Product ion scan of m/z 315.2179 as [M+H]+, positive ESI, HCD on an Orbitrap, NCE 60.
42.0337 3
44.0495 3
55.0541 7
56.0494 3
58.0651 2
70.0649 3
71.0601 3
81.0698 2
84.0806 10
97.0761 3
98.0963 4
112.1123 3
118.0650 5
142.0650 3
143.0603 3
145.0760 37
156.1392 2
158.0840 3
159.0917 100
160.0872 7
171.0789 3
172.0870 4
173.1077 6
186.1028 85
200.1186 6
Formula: C18H26N4O
Precursor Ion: C18H27N4O+
Groups: alcohol; tertiary amine; benzene ring; piperazine; pyrimidine
Smiles: Cc1ccc2ncnc(N3CCN(CC(C)(C)O)CC3C)c2c1
Name: 2-methyl-1-[3-methyl-4-(6-methylquinazolin-4-yl)piperazin-1-yl]propan-2-ol
